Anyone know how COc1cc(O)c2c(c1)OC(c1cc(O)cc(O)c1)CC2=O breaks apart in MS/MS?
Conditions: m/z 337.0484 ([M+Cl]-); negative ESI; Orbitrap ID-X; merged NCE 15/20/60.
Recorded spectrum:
'65.003': 5.8
'97.029': 4.6
'135.045': 70.1
'165.019': 11.5
'269.045': 8.3
'301.070': 100.0
